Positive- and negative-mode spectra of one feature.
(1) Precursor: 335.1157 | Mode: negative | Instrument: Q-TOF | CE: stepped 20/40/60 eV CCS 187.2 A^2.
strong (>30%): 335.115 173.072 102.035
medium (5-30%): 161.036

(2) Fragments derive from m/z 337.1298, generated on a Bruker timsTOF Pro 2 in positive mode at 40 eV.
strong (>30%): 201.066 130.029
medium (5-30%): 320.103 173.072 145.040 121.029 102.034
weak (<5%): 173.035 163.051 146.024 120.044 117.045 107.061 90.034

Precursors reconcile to 336.1230 from 335.1157 as [M-H]-, 336.1225 from 337.1298 as [M+H]+.
Question: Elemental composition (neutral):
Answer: C18H16N4O3
Question: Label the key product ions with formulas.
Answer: from the [M+H]+ precursor, 201.066 C11H9N2O2+; 173.072 C10H9N2O+; 145.040 C8H5N2O+; 130.029 C8H4NO+; 102.034 C7H4N+
Question: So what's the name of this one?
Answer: N-(4-carbamoylphenyl)-3-ethyl-4-oxo-3,4-dihydrophthalazine-1-carboxamide
Question: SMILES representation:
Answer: CCn1nc(C(=O)Nc2ccc(C(N)=O)cc2)c2ccccc2c1=O
